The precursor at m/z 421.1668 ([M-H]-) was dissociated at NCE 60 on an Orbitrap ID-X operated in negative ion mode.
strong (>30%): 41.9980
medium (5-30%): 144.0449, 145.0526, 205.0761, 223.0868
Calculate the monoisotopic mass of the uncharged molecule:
422.1743
Proposed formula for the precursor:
C26H21N4O2-
Peak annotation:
144.0449 C9H6NO-; 41.9980 CNO-
m/z 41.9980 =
CNO-
Seeing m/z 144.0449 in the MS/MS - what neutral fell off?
C17H15N3O
Can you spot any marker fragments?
41.9980 = cyanate
Assigned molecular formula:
C26H22N4O2
Total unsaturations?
18
Chemical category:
Organoheterocyclic compounds > Quinolines and derivatives
What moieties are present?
amide; methoxy; benzene ring; pyridine; indole
Translate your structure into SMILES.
COc1ccc2[nH]cc(CCNC(=O)c3cc(-c4ccccn4)nc4ccccc34)c2c1
Which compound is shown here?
N-[2-(5-METHOXY-1H-INDOL-3-YL)ETHYL]-2-(PYRIDIN-2-YL)QUINOLINE-4-CARBOXAMIDE
